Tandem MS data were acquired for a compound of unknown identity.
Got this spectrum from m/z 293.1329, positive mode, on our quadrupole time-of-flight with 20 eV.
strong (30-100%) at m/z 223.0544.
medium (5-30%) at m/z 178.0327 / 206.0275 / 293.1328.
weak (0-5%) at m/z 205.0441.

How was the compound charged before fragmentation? [M+H]+. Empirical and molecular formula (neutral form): C15H20N2O2S. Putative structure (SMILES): CCC(C)(C)NC(=O)Cc1nc(-c2ccsc2)oc1C. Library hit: 2-[5-methyl-2-(thiophen-3-yl)-1,3-oxazol-4-yl]-N-(2-methylbutan-2-yl)acetamide.
